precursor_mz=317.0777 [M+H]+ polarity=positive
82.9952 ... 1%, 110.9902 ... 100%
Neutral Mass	316.0704
Formula	C16H16N2OS2
Smiles	CCCCc1ccc2nc(NC(=O)c3cccs3)sc2c1
Name	N-(6-butyl-1,3-benzothiazol-2-yl)-2-thiophenecarboxamide
Instrument	Orbitrap ID-X
Collision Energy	60% (normalized)
